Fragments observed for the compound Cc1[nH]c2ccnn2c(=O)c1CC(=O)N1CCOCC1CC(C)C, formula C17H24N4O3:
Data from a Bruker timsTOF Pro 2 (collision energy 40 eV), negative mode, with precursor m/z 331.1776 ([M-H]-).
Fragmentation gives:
strong (>30%): 160.0517 [C8H6N3O-] 188.0466 [C9H6N3O2-]
medium (5-30%): 132.0453
weak (<5%): 90.0352 [C6H4N-] 187.0385 331.1760 [C17H23N4O3-]
